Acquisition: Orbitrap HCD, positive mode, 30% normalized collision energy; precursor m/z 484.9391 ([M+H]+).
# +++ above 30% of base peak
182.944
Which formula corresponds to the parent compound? C18H14BrClN2O3S2
Ring/double-bond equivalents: 12
Suggested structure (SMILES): O=C(N=C1SC2CS(=O)(=O)CC2N1c1ccc(Cl)cc1)c1ccc(Br)cc1
